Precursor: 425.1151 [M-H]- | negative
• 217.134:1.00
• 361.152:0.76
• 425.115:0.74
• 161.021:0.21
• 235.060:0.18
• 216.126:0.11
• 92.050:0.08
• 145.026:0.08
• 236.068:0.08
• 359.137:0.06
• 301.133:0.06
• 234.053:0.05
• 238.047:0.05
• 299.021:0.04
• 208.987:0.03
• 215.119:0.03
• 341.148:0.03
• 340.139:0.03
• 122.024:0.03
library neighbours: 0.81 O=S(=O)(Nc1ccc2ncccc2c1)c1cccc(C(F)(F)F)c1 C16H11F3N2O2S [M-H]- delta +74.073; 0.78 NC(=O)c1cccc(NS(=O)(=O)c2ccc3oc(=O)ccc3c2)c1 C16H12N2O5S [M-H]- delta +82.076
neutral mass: 426.1225
candidate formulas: C20H21F3N2O3S (-0.3 ppm), C14H29ClF2N2O4S2 (-0.4 ppm), C13H22N4O12 (-2.5 ppm), C13H28ClFN2O8S (-3.6 ppm), C11H22ClF3N6O6 (-4.1 ppm); 128 CHNOPSFCl formulas within 5 ppm
formula: C20H21F3N2O3S
smiles: C(F)(F)(F)c1cccc(S(=O)(=O)Nc2ccc(C(=O)N3CCCCCC3)cc2)c1
instrument: Orbitrap ID-X
collision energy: merged NCE 20/60/75
